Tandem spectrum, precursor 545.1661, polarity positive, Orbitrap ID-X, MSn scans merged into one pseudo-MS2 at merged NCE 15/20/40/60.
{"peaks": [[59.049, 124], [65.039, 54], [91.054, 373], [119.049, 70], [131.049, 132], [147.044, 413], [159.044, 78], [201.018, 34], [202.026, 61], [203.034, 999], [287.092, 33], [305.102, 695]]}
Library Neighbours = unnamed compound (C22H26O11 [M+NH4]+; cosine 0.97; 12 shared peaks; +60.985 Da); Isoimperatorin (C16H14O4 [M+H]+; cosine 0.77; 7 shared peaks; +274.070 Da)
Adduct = [M+H-2H2O]+
Formula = C27H32O14
Precursor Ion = C27H29O12+
Fragments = 305.102 C16H17O6+; 203.034 C11H7O4+; 147.044 C9H7O2+
Diagnostic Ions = 91.054 = benzyl/tropylium
Smiles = c1(OC2OC(COC3OC(C)C(O)C(O)C3O)C(O)C(O)C2O)cc(O)c2c(c1)OC(c1ccc(O)cc1)CC2=O
Name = Naringenin-7-O-rutinoside
Reported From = Citrus reticulata, Citrus deliciosa, among others
